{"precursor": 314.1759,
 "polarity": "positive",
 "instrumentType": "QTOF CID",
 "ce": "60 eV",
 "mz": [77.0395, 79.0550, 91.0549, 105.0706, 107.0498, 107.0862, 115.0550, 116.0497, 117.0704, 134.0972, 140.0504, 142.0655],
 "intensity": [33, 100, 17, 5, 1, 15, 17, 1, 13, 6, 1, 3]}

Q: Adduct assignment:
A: [M+H]+
Q: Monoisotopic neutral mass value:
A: 313.1678
Q: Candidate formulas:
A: C12H23N7OS (+0.5 ppm), C19H23NO3 (+2.7 ppm), C13H25F2NO5 (-4.6 ppm), C11H27N3O5S (+4.7 ppm), C14H24ClN5O (+5.4 ppm); 25 CHNOPSFCl formulas within 10 ppm
Q: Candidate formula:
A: C19H23NO3
Q: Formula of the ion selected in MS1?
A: C19H24NO3+
Q: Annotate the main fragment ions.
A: 134.0972 C9H12N+, 117.0704 C9H9+, 115.0550 C9H7+, 107.0862 C8H11+, 105.0706 C8H9+, 91.0549 C7H7+, 79.0550 C6H7+, 77.0395 C6H5+
Q: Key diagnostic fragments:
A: 77.0395 = phenyl
Q: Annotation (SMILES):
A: CC(CNC(=O)C1CC2C=CC1CC2)(C(=O)O)c1ccccc1
